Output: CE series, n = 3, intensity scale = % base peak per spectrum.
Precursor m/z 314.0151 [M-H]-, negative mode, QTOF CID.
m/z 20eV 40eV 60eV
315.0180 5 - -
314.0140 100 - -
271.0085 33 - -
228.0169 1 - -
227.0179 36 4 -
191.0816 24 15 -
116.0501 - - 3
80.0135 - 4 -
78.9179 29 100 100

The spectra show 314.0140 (C11H13BrN3O3-) as the strongest signal at low energy, with 78.9179 (Br-) taking its place at high energy.
Question: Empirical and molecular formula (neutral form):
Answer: C11H14BrN3O3
Question: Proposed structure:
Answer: CC1CC1CNC(=O)Cn1cc(Br)c(=O)[nH]c1=O
